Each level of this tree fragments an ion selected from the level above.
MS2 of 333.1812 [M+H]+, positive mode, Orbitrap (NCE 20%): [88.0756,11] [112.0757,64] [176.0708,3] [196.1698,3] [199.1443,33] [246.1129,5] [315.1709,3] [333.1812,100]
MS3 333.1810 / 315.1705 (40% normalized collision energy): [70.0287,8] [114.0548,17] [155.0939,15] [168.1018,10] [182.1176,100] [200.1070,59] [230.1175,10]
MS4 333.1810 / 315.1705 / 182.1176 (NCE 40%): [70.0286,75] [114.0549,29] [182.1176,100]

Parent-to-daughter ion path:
C18H25N2O4+, minus H2O gives C18H23N2O3+, minus C8H7NO gives C10H16NO2+
Q: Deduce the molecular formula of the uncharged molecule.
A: C18H24N2O4
Q: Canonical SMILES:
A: O=C(Cc1cccc(O)c1)N1CCC(C(=O)N2CCOCC2)CC1
